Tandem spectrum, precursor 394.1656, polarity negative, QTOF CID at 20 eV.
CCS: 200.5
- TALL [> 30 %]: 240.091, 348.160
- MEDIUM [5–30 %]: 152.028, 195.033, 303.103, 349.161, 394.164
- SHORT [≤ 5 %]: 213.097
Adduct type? [M+HCOO]-. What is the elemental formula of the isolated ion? C18H25ClN5O3-. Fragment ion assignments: 348.160 C17H23ClN5O-; 303.103 C15H16ClN4O-; 240.091 C11H15ClN3O-; 195.033 C9H8ClN2O-; 152.028 C8H7ClN-. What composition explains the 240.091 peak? C11H15ClN3O-. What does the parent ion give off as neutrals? CH2O2 (formic acid from the adduct) to 348.160. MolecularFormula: C17H24ClN5O. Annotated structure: CN(C)CC(NC(=O)NCCc1ccnn1C)c1ccc(Cl)cc1. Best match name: 1-[1-(4-chlorophenyl)-2-(dimethylamino)ethyl]-3-[2-(1-methyl-1H-pyrazol-5-yl)ethyl]urea.
